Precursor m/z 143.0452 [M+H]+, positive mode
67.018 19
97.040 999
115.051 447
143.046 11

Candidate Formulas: C5H6N2O3 (+0.6 ppm), C3H8F2N2S (+2.1 ppm)
Formula: C5H6N2O3
Smiles: O=C(O)CC1=NNC(=O)C1
Instrument: Orbitrap ID-X
Collision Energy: NCE 30%
